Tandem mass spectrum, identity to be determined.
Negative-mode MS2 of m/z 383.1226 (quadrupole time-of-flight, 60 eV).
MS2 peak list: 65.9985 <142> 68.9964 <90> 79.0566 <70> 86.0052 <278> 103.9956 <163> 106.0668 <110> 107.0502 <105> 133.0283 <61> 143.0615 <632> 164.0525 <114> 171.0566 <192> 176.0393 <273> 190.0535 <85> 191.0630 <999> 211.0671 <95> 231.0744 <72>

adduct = [M-H]-
formula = C18H19F3N2O4
smiles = Cc1ccc(C(=O)NCC(F)(F)F)cc1NC(=O)C1CC=CCC1C(=O)O
